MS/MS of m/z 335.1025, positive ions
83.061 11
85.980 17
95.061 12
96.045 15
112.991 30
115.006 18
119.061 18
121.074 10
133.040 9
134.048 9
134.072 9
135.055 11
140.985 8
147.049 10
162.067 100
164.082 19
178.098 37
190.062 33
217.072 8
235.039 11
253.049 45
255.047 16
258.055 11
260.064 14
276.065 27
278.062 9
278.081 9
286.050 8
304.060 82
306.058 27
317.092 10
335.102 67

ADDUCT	[M+H]+
CANDIDATE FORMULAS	C14H15ClN6O2 (+2.2 ppm), C11H19Cl2F3N4 (+4.0 ppm), C19H17ClF2O (+4.9 ppm), C10H19N6O3PS (-7.4 ppm); 94 CHNOPSFCl formulas within 10 ppm
FORMULA	C14H15ClN6O2
PRECURSOR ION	C14H16ClN6O2+
SMILES	CN1C(=O)CC(NC(=O)c2ncncc2Cl)C1c1ccnn1C
INSTRUMENT	Bruker timsTOF Pro 2
COLLISION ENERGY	stepped 20/40/60 eV
CCS	180.4
